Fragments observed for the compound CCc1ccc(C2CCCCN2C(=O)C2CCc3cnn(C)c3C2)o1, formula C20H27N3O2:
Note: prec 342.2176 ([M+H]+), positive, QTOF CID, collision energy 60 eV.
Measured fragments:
ABUNDANT, > 30 %: 135.092 [C8H11N2+]
LESS ABUNDANT, 5–30 %: 77.039 [C6H5+] / 84.081 [C5H10N+] / 91.055 [C7H7+] / 93.058 [C6H7N+] / 94.066 [C6H8N+] / 108.081 [C7H10N+] / 119.061 [C7H7N2+] / 120.069 [C7H8N2+] / 133.076 [C8H9N2+]
LOW ABUNDANCE, ≤ 5 %: 80.051 [C5H6N+] / 106.066 [C7H8N+] / 109.065 [C7H9O+] / 118.066 [C8H8N+]
Collision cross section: 187.8
